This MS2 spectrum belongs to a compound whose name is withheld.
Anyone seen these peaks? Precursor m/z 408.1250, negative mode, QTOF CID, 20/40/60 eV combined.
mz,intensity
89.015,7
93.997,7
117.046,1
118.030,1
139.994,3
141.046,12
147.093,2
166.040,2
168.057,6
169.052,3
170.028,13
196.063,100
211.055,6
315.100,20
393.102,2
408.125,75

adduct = [M-H]-
formula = C19H19N7O2S
smiles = CNS(=O)(=O)c1ccc(C(C)Nc2ccc3nnc(-c4ccccn4)n3n2)cc1
